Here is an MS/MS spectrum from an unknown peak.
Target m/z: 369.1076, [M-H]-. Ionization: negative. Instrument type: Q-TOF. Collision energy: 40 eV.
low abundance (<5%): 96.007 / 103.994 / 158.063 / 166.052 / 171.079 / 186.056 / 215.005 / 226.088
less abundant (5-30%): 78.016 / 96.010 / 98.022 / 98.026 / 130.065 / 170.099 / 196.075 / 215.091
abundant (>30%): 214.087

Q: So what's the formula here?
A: C17H17F3N2O4
Q: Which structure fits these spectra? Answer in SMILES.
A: O=C(O)C1CN(C(=O)C2CC(=O)N(CC(F)(F)F)C2)Cc2ccccc21
Q: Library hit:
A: 2-[5-oxo-1-(2,2,2-trifluoroethyl)pyrrolidine-3-carbonyl]-1,2,3,4-tetrahydroisoquinoline-4-carboxylic acid
